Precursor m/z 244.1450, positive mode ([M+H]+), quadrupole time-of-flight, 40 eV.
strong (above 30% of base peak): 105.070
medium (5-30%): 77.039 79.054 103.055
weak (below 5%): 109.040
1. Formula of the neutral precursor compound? C14H17N3O
2. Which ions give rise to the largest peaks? 105.070 C8H9+; 103.055 C8H7+; 79.054 C6H7+; 77.039 C6H5+
3. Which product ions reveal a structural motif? 77.039 = phenyl
4. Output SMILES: Cc1cc(C(=O)N(C)Cc2ccccc2C)[nH]n1
5. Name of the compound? N,3-dimethyl-N-[(2-methylphenyl)methyl]-1H-pyrazole-5-carboxamide
